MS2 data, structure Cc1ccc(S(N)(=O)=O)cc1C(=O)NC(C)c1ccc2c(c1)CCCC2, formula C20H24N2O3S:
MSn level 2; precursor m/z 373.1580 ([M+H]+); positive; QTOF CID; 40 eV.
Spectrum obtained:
m/z: 159.1175,117.0702,131.0859,198.0232,134.0607
INTENSITY: 100,23,11,3,3
ann: C12H15+,C9H9+,C10H11+,C8H8NO3S+,C8H8NO+
CCS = 197.7
